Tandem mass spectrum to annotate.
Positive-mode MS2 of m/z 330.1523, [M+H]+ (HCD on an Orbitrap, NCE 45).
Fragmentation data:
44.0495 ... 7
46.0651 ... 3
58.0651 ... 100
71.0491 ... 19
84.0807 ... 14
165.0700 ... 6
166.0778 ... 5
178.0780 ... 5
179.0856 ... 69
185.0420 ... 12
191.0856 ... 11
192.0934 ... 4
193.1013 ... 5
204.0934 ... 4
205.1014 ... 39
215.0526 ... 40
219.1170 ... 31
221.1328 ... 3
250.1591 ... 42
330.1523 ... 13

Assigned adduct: [M+H]+. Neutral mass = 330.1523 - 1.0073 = 329.1450 Da.
A 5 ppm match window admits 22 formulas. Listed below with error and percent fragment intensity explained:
C10H25FN5O2PS -0.1 ppm, 97%
C19H23NO2S +0.2 ppm, 100%
C17H17F2N5 -0.5 ppm, 73%
C9H21F2N7O2S +1.4 ppm, 95%
C12H20FN7OS +4.9 ppm, 87%
Fragment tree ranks C19H23NO2S first (+0.2 ppm, RDBE 9).
Assigned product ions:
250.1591 C18H20N+, loss of CH4O2S
219.1170 C17H15+, loss of C2H9NO2S
215.0526 C13H11OS+, loss of C6H13NO
205.1014 C16H13+, loss of C3H11NO2S
179.0856 C14H11+, loss of C5H13NO2S
84.0807 C5H10N+, loss of C14H14O2S
58.0651 C3H8N+, loss of C16H16O2S; dimethyliminium
Here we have 3-(6,6-dioxido-5,7-dihydrodibenzo[c,e]thiepin-5-yl)-N,N-dimethyl-1-propanamine, C19H23NO2S, whose SMILES is CN(C)CCCC1c2ccccc2-c2ccccc2CS1(=O)=O.
